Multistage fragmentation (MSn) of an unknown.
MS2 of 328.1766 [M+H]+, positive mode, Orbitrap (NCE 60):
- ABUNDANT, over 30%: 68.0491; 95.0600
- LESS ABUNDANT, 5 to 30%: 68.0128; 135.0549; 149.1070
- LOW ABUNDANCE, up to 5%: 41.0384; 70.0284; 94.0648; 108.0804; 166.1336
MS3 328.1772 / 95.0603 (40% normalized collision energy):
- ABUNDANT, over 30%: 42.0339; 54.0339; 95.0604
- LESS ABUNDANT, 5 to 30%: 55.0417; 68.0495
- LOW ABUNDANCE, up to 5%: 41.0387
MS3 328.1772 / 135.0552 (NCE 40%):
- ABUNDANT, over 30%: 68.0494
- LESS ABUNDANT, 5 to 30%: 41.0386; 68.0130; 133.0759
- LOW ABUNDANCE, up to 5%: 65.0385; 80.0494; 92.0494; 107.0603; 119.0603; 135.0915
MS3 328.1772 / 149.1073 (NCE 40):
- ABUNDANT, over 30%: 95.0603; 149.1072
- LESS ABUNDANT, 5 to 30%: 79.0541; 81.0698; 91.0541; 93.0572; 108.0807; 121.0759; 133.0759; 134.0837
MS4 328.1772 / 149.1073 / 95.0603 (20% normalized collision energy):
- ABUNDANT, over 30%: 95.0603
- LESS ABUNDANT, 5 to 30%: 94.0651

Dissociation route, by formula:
C17H22N5O2+, minus C12H15N3O2 gives C5H7N2+
C17H22N5O2+, minus C10H15N3O gives C7H7N2O+
C17H22N5O2+, minus C8H9N3O2 gives C9H13N2+, minus C4H6 gives C5H7N2+
{"formula": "C17H21N5O2", "smiles": "Cn1cc(CC2CCN(C(=O)c3cc(=O)[nH]c(C4CC4)n3)C2)cn1"}
